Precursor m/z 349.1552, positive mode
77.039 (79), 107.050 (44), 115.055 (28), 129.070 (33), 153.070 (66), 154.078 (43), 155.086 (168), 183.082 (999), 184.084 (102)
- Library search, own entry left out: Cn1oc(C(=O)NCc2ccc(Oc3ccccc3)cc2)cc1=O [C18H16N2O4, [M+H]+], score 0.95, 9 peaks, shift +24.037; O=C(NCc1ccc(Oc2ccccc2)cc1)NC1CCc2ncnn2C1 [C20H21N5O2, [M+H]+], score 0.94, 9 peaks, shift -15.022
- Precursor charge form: [M+H]+
- Suggest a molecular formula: C21H20N2O3
- Compound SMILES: Cc1cc(=O)c(C(=O)NCc2ccc(Oc3ccccc3)cc2)cn1C
- MS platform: Bruker timsTOF Pro 2
- Collision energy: 20/40/60 eV combined
- Collision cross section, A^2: 196.2
